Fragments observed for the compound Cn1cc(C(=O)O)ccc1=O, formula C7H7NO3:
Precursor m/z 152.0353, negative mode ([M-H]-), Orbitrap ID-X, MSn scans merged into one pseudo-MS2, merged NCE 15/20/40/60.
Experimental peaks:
high, >30%:
108.0453 152.0352
mid, 5-30%:
80.0266 81.0344
low, <5%:
93.0219 92.0141 80.0504 51.0237 54.0347 78.0348
